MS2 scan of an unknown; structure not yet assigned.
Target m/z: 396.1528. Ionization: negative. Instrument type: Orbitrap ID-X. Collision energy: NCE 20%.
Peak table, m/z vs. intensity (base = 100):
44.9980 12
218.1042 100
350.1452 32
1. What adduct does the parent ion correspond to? [M+HCOO]-
2. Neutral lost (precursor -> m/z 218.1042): C6H10O6
3. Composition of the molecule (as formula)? C15H21N5O5
4. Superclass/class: Nucleosides, nucleotides, and analogues > Purine nucleosides
5. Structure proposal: OCC1OC(n2cnc3c(NC4CCCC4O)ncnc32)C(O)C1O
6. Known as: N-2-Hydroxycyclopentyladenosine
